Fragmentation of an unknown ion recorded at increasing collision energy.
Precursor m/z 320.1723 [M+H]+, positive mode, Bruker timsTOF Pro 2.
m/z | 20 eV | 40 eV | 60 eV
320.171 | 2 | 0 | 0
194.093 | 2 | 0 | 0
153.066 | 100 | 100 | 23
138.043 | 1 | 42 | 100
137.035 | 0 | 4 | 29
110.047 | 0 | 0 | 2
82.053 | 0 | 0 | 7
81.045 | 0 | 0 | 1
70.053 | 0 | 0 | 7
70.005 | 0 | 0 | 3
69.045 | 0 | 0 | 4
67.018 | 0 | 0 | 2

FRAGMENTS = 153.066 C7H9N2O2+, 137.035 C6H5N2O2+
FORMULA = C15H21N5O3
SMILES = C1C(c2nc(C)no2)CCCN1C(=O)c1c(C)nn(C)c1OC
